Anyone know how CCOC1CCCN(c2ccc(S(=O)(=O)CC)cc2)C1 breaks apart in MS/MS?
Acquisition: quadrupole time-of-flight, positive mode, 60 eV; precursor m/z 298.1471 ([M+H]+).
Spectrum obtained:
intense | 131.073; 159.105
moderate | 76.031; 103.042; 117.058; 130.066; 158.097
faint | 91.054; 105.058; 118.065; 143.073; 144.081; 157.089; 196.043
CCS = 174.4
